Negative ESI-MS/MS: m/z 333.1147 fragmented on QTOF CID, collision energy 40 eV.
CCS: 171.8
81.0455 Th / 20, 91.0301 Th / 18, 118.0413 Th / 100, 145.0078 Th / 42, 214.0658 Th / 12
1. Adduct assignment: [M-H]-
2. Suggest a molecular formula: C14H18N6O2S
3. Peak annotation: 214.0658 C8H12N3O2S-, 145.0078 C4H5N2O2S-, 118.0413 C6H4N3-, 81.0455 C4H5N2-
4. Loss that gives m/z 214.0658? C6H5N3
5. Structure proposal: n1cc(S(=O)(=O)NC(c2nnc3ccccn23)C(C)C)cn1C
6. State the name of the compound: 1-methyl-N-(2-methyl-1-{[1,2,4]triazolo[4,3-a]pyridin-3-yl}propyl)-1H-pyrazole-4-sulfonamide
